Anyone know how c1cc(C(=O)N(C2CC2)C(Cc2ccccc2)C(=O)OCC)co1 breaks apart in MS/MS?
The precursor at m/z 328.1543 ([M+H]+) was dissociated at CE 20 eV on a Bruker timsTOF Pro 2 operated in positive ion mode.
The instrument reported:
above 30% of base peak: m/z 95.013 [C5H3O2+], 254.118 [C16H16NO2+]
5-30%: m/z 282.113 [C17H16NO3+], 328.154 [C19H22NO4+]
below 5%: m/z 130.065 [C9H8N+], 160.112 [C11H14N+]
Ion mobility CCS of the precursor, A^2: 170.7
